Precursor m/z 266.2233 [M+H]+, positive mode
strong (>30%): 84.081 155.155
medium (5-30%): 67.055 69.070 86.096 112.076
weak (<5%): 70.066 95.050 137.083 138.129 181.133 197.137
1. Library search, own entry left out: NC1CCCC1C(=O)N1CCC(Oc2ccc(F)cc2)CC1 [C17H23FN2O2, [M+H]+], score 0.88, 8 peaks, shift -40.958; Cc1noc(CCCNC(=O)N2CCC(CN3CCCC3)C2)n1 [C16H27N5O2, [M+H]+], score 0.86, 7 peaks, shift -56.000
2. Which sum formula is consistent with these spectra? C15H27N3O
3. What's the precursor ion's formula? C15H28N3O+
4. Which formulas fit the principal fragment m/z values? 155.155 C9H19N2+; 112.076 C6H10NO+; 86.096 C5H12N+; 84.081 C5H10N+; 67.055 C5H7+
5. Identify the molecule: 2-{3-[(pyrrolidin-1-yl)methyl]pyrrolidine-1-carbonyl}cyclopentan-1-amine
6. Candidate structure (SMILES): NC1CCCC1C(=O)N1CCC(CN2CCCC2)C1
7. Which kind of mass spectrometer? Bruker timsTOF Pro 2
8. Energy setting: 40 eV
9. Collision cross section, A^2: 160.9
